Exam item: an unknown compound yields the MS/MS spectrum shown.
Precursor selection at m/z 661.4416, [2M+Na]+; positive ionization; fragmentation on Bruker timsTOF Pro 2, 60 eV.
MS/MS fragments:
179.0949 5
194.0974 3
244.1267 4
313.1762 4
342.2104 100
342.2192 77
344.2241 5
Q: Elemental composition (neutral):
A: C18H29N3O2
Q: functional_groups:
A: amide; secondary amine; pyridine
Q: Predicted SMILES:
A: Cc1cccnc1C(NC(C)C(=O)NCC1CCCO1)C(C)C
